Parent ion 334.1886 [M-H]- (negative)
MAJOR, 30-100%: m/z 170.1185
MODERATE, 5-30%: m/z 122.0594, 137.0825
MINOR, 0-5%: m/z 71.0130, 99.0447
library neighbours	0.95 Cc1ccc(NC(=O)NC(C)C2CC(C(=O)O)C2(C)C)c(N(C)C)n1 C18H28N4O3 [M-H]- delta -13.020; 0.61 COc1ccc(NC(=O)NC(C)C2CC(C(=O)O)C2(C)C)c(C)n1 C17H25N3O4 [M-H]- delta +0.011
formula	C16H25N5O3
fragments	170.1185 C9H16NO2-, 137.0825 C6H9N4-, 122.0594 C7H8NO-
groups	carboxylic acid, urea, pyrimidine
smiles	CC(NC(=O)Nc1cnc(N(C)C)nc1)C1CC(C(=O)O)C1(C)C
instrument	Bruker timsTOF Pro 2
collision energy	40 eV
ccs	200.3
